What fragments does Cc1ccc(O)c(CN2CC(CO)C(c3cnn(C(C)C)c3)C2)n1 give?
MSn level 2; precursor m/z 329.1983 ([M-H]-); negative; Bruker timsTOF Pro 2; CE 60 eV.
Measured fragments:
DOMINANT at m/z 121.053	137.072 [C7H9N2O-].
INTERMEDIATE at m/z 107.038	107.062 [C6H7N2-]	108.045 [C6H6NO-]	119.062 [C7H7N2-]	149.072 [C8H9N2O-].
MINOR at m/z 123.055 [C6H7N2O-]	133.041 [C7H5N2O-]	166.097 [C8H12N3O-]	204.116 [C11H14N3O-].
